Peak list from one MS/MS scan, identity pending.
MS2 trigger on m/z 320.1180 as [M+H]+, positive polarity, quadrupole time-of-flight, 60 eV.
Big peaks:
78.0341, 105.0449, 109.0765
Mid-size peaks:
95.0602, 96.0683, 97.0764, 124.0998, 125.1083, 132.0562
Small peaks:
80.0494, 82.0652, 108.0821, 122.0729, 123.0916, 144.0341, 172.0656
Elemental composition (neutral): C14H17N5O2S. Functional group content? aniline nitrogen; sulfonamide; pyridine; pyrazole. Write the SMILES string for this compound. CCn1nc(C)c(S(=O)(=O)Nc2cnn3ccccc23)c1C.
